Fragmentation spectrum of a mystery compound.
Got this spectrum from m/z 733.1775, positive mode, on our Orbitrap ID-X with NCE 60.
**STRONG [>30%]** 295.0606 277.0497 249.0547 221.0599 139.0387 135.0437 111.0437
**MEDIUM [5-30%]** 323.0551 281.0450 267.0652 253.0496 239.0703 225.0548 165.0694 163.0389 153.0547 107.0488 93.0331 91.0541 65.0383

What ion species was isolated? [M+H]+
Write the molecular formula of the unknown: C37H32O16
Top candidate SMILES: COC(=O)C(Cc1ccc(O)c(O)c1)OC(=O)C1c2c(C=CC(=O)OC(Cc3ccc(O)c(O)c3)C(=O)O)ccc(O)c2OC1c1ccc(O)c(O)c1
Identified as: 9''-Methyl salvianolate B
